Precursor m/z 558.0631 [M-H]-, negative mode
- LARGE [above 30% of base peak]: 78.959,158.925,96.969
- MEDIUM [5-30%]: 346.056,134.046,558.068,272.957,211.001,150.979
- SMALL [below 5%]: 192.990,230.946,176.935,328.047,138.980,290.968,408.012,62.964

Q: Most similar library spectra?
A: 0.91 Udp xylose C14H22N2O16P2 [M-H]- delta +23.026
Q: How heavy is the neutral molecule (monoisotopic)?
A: 559.0717
Q: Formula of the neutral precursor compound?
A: C15H23N5O14P2
Q: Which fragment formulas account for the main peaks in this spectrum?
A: 346.056 C10H13N5O7P-, 272.957 C5H7O9P2-, 211.001 C5H8O7P-, 192.990 C5H6O6P-, 158.925 HO6P2-, 150.979 C3H4O5P-, 96.969 H2O4P-, 78.959 O3P-
Q: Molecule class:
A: Nucleosides, nucleotides, and analogues > Purine nucleotides > Purine ribonucleotides
Q: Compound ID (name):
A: Adenosine 5'-diphosphoribose
Q: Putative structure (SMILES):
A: Nc1ncnc2c1ncn2C1OC(COP(=O)(O)OP(=O)(O)OCC(O)C(O)C(O)C=O)C(O)C1O
Q: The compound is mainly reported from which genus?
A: Phaseolus
Q: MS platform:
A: Orbitrap ID-X, MSn scans merged into one pseudo-MS2
Q: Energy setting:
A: merged NCE 20/40/45/60
